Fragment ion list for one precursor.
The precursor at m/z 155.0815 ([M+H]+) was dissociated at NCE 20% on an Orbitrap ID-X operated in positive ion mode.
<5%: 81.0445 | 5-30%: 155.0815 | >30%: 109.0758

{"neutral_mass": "154.0742", "precursor_ion": "C7H11N2O2+", "fragments": "109.0758 C6H9N2+, 81.0445 C4H5N2+", "neutral_losses": "CH2O2 (formic acid (or H2O + CO)) to 109.0758", "formula": "C7H10N2O2", "rdbe": "4", "groups": "carboxylic acid, pyrazole", "name": "2-(1H-pyrazol-1-yl)butanoic acid", "smiles": "CCC(C(=O)O)n1cccn1"}
